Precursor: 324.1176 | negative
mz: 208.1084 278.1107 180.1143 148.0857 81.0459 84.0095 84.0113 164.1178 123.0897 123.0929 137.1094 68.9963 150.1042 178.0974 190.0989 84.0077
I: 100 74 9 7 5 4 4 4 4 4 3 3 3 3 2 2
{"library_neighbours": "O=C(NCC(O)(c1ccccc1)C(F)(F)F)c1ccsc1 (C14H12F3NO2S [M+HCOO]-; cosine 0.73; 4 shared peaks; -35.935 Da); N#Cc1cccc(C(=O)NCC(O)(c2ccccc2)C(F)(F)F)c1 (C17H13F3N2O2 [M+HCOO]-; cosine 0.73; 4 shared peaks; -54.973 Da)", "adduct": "[M+HCOO]-", "formula": "C11H16F3N3O2", "fragments": "278.1107 C11H15F3N3O2-, 208.1084 C10H14N3O2-, 180.1143 C9H14N3O-, 84.0095 C3H2NO2-, 81.0459 C4H5N2-", "neutral_losses": "CH2O2 (formic acid from the adduct) to 278.1107", "smiles": "CC(C)Cc1cc(C(=O)NCC(O)C(F)(F)F)[nH]n1", "instrument": "Bruker timsTOF Pro 2", "collision_energy": "stepped 20/40/60 eV", "ccs": "172.9"}
